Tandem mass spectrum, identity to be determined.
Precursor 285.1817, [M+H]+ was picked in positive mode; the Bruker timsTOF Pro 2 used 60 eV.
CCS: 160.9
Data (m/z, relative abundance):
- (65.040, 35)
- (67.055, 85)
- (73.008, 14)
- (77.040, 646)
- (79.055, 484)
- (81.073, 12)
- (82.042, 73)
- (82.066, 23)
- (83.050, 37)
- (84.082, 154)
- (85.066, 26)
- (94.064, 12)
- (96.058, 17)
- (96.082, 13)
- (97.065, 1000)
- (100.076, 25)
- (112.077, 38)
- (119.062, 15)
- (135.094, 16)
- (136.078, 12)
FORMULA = C14H24N2O4
SMILES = COCC1(C(=O)N2CCCC(C(N)=O)C2)CCOCC1
